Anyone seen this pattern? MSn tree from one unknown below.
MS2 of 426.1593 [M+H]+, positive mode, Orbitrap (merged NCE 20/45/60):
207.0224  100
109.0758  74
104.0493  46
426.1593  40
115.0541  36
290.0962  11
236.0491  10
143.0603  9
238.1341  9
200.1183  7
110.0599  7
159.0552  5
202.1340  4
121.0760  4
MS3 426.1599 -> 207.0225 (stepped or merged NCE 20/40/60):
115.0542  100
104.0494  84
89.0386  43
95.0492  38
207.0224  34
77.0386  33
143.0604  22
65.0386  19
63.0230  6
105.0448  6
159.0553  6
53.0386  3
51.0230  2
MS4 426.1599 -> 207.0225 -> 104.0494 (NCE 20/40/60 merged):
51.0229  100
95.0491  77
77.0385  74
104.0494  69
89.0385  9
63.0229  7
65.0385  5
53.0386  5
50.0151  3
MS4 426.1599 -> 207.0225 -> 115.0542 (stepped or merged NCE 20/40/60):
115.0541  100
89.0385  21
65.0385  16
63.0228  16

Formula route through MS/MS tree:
C21H24N5O3S+ -(C12H17N3O)-> C9H7N2O2S+
{"formula": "C21H23N5O3S", "smiles": "Cc1ccc(NC(=O)C2CCCN(S(=O)(=O)c3cnn(-c4ccccc4)c3)C2)nc1"}
